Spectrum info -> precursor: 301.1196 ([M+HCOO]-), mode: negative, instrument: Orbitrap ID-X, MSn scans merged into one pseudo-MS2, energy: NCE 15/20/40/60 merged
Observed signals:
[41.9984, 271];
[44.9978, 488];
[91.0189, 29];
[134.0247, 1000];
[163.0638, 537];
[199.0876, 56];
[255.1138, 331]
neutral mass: 256.1212
formula: C15H16N2O2
smiles: CCC(=O)Nc1cccc(OCc2cccnc2)c1
